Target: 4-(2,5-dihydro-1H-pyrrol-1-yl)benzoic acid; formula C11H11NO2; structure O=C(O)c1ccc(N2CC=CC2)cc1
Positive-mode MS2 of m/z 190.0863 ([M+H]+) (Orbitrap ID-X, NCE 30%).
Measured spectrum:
ProductMz | INTENSITY
65.038 | 32
95.049 | 57
104.049 | 331
117.057 | 35
118.065 | 61
130.065 | 88
131.073 | 97
144.080 | 620
145.088 | 124
146.096 | 256
148.039 | 865
172.075 | 999
188.070 | 32
190.086 | 426
